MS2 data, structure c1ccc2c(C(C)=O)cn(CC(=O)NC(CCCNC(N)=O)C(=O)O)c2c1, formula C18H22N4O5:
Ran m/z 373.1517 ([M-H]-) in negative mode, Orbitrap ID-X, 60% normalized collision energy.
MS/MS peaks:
- LESS ABUNDANT [5-30%]: 41.9979 [CNO-], 128.0494 [C9H6N-], 130.0650 [C9H8N-], 157.0520, 158.0598, 170.0598, 172.0752
- ABUNDANT [above 30% of base peak]: 131.0815 [C5H11N2O2-]
